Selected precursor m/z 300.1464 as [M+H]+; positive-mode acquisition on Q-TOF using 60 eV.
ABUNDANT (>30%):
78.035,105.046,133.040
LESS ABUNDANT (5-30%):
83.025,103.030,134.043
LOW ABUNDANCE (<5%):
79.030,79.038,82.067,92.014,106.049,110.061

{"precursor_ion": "C15H18N5O2+", "fragments": "133.040 C7H5N2O+, 105.046 C6H5N2+, 103.030 C6H3N2+, 83.025 C3H3N2O+, 78.035 C5H4N+", "formula": "C15H17N5O2", "groups": "amide, nitrile, piperidine", "smiles": "Cc1noc(C2CCCN(C(=O)c3cc(C#N)cn3C)C2)n1", "name": "1-methyl-5-[3-(3-methyl-1,2,4-oxadiazol-5-yl)piperidine-1-carbonyl]-1H-pyrrole-3-carbonitrile"}
